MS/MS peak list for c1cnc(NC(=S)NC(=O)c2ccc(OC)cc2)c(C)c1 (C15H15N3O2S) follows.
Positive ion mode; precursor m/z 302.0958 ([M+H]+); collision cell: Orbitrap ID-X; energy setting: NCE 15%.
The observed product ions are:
strong (>30%): 135.044 151.032 302.096
medium (5-30%): 152.071
weak (<5%): 99.026
